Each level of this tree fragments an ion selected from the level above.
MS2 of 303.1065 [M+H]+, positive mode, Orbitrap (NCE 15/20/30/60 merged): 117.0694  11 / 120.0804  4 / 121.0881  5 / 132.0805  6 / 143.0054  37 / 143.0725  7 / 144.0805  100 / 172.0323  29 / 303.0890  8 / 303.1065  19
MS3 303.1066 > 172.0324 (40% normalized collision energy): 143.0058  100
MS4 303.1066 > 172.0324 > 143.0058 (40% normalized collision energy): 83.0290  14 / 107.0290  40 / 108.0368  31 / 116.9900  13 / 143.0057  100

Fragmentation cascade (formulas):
C17H17ClFN2+ -(C9H9N)-> C8H8ClFN+ -(CH3N)-> C7H5ClF+
Formula: C17H16ClFN2
Smiles: Fc1cccc(Cl)c1CNCCc1c[nH]c2ccccc12
Name: N-(2-chloro-6-fluorobenzyl)-2-(1H-indol-3-yl)ethanamine
